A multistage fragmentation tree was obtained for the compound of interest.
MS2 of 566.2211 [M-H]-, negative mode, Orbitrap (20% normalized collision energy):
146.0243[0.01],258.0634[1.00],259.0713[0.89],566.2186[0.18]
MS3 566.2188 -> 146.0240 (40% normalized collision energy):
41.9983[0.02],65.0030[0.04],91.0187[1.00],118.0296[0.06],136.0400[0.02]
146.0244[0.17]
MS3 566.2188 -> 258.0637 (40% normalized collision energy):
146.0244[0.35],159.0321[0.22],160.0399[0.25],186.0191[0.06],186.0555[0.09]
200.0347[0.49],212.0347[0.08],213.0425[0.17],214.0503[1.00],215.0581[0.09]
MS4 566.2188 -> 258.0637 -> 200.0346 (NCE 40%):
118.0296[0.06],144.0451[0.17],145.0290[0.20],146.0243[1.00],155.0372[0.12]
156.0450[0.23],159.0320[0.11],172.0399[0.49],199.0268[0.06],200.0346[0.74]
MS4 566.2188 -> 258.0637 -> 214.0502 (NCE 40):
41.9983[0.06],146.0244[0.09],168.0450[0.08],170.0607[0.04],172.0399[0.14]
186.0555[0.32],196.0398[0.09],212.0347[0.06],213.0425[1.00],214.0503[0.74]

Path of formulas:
C32H29FN5O4- -(C24H25FN4O2)-> C8H4NO2-
{"formula": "C32H30FN5O4", "smiles": "N#Cc1ccc(N2CCN(Cc3ccc(COc4cccc5c4CN(C4CCC(=O)NC4=O)C5=O)cc3)CC2)c(F)c1", "name": "Mezigdomide"}
